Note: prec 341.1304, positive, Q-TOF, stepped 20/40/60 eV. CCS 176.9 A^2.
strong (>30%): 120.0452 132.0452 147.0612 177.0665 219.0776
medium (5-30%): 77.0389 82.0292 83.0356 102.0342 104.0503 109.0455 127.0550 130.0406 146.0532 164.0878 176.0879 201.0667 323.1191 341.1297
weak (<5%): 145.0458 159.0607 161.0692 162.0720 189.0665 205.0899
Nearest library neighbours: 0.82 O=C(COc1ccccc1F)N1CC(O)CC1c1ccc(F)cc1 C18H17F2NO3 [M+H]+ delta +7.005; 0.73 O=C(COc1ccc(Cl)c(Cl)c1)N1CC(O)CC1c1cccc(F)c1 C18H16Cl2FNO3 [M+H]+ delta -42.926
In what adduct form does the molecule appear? [M+H]+
Formula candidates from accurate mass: C19H17FN2O3 (+2.4 ppm), C12H25N2O5PS (+2.8 ppm), C19H20N2O2S (-4.2 ppm), C14H17F5N2O2 (+6.2 ppm), C15H26Cl2O4 (+6.8 ppm); 71 CHNOPSFCl formulas within 10 ppm
Which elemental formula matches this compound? C19H17FN2O3
What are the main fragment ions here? 323.1191 C19H16FN2O2+; 219.0776 C11H11N2O3+; 176.0879 C11H11FN+; 164.0878 C10H11FN+; 147.0612 C10H8F+; 146.0532 C10H7F+; 109.0455 C7H6F+; 102.0342 C7H4N+
Which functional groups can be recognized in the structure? amide, alcohol, nitrile, benzene ring, pyrrolidine, aryl fluoride
So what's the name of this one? 2-{2-[2-(3-fluorophenyl)-4-hydroxypyrrolidin-1-yl]-2-oxoethoxy}benzonitrile
Candidate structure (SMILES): N#Cc1ccccc1OCC(=O)N1CC(O)CC1c1cccc(F)c1
